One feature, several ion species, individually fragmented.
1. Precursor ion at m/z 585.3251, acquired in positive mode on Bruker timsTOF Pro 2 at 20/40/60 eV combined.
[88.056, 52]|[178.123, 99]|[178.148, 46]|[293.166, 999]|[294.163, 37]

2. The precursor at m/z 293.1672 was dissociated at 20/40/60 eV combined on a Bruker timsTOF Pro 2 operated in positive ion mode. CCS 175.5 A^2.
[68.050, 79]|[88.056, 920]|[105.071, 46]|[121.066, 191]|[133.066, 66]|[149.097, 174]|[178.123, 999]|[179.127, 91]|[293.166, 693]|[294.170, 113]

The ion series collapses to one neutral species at 292.1589 from 585.3251 as [2M+H]+, 292.1599 from 293.1672 as [M+H]+.
1. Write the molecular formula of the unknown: C16H21FN2O2
2. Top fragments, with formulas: from the [M+H]+ precursor, 88.056 C4H7FN+, 68.050 C4H6N+
3. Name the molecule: 7-ethoxy-2-[(2R,4S)-4-fluoropyrrolidine-2-carbonyl]-1,2,3,4-tetrahydroisoquinoline
4. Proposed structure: C1(F)CNC(C(=O)N2CCc3ccc(OCC)cc3C2)C1
